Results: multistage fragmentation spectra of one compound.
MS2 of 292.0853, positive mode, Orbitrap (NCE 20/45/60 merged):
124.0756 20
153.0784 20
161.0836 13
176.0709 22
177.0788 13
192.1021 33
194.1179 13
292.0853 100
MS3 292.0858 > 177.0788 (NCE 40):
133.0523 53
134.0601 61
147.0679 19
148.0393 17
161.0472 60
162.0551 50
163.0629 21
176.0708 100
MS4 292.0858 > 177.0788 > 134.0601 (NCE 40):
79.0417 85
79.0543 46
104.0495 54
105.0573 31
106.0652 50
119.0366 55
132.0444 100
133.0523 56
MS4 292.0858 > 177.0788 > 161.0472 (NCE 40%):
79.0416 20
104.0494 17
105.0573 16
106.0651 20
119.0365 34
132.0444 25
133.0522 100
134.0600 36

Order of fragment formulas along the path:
C11H18NO6S+ -(CH7O4S)-> C10H11NO2+ -(C2H3O)-> C8H8NO+
C11H18NO6S+ -(CH7O4S)-> C10H11NO2+ -(CH4)-> C9H7NO2+
Which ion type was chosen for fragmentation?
[M+H]+
Best-fit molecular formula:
C11H17NO6S
Structure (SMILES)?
COc1cc(NCC(O)CS(=O)(=O)O)cc(OC)c1
What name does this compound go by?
3-((3,5-Dimethoxyphenyl)amino)-2-hydroxypropane-1-sulfonic acid
